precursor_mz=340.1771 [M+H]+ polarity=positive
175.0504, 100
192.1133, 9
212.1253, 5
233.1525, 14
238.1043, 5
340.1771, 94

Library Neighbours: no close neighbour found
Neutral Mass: 339.1695
Formula: C18H21N5O2
Fragments: 192.1133 C10H14N3O+; 175.0504 C9H7N2O2+
Smiles: Cn1cc(-c2ccc(C(=O)N3CCC(c4ccnn4C)CC3)o2)cn1
Instrument: Orbitrap ID-X
Collision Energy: NCE 20
